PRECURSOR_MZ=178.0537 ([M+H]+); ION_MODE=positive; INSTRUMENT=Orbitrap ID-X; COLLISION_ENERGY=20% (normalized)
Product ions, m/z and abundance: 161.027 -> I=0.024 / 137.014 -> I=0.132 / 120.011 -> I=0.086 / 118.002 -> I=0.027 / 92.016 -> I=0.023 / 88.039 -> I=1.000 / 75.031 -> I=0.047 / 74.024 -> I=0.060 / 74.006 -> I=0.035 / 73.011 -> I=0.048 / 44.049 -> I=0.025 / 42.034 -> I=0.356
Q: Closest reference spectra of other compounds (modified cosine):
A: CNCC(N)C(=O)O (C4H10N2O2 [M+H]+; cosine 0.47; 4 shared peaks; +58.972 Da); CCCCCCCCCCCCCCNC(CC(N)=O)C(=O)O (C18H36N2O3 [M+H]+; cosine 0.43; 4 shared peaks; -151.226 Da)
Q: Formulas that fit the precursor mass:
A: C4H5F2N5O (+1.2 ppm), C6H11NO3S (+2.6 ppm), C6H9ClFN3 (-2.7 ppm)
Q: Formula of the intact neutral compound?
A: C6H11NO3S
Q: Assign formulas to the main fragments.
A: 137.014 C3H7NO3S+; 120.011 C3H6NO2S+; 88.039 C3H6NO2+; 75.031 C2H5NO2+; 74.024 C2H4NO2+; 74.006 C2H4NS+; 73.011 C3H5S+; 42.034 C2H4N+
Q: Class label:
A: Carboxylic acids and derivatives / Amino acids, peptides, and analogues
Q: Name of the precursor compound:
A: Alliin
Q: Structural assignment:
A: C(=C)C[S+]([O-])CC(N)C(=O)O
Q: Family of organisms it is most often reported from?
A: Amaryllidaceae
